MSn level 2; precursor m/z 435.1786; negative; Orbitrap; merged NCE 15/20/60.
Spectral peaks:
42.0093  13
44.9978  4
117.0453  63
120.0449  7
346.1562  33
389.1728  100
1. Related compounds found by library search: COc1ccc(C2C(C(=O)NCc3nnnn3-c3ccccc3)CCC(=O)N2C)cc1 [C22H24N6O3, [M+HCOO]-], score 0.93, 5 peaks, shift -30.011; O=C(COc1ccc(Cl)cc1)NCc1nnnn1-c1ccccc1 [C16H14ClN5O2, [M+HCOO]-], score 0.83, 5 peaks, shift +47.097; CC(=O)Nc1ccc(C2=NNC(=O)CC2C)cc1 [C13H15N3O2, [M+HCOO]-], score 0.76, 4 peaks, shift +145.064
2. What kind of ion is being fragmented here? [M+HCOO]-
3. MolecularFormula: C21H22N6O2
4. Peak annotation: 389.1728 C21H21N6O2-, 120.0449 C7H6NO-
5. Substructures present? amide; benzene ring; piperidine
6. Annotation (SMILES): c1ccccc1-n1nnnc1CNC(=O)C1CCCCN1C(=O)c1ccccc1
